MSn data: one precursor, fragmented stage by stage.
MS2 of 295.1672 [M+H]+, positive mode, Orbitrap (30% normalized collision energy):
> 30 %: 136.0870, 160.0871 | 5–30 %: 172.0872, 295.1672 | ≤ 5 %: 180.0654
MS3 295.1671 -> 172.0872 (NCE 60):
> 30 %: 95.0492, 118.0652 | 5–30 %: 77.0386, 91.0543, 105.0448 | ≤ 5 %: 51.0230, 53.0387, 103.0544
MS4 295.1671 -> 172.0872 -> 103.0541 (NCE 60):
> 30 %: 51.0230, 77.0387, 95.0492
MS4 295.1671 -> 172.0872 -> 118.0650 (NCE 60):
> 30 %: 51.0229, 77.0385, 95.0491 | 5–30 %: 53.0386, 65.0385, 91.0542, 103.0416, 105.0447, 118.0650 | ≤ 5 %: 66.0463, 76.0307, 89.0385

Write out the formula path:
C16H19N6+ -(C6H9N3)-> C10H10N3+ -(C2H2N2)-> C8H8N+
State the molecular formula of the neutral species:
C16H18N6
Can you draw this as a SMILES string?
Cc1cc(NCc2nnc(-c3ccccc3)n2C)nc(C)n1
